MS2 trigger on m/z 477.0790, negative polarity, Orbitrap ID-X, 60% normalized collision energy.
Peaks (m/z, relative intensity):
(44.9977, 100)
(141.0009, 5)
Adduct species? [M+HCOO]-. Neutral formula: C19H21BrN4O3. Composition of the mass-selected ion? C20H22BrN4O5-. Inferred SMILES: COc1ccc(N2CC(C(=O)N3CC(Cn4cc(Br)cn4)C3)CC2=O)cc1.
